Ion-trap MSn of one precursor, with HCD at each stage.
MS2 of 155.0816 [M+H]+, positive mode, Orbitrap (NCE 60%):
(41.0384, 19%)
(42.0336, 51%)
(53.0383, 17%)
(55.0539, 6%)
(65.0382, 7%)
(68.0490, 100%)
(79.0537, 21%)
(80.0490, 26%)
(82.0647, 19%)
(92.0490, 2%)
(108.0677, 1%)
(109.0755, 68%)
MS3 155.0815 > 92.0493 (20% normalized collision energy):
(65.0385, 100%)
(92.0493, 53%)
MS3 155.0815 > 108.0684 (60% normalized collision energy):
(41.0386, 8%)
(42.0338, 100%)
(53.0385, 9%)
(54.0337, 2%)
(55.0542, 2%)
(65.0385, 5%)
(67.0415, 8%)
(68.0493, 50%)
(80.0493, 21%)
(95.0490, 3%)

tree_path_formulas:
C7H11N2O2+ -(CH5NO2)-> C6H6N+
C7H11N2O2+ -(CH3O2)-> C6H8N2+
Q: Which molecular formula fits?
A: C7H10N2O2
Q: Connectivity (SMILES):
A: c1(C)cc(C)n(CC(=O)O)n1
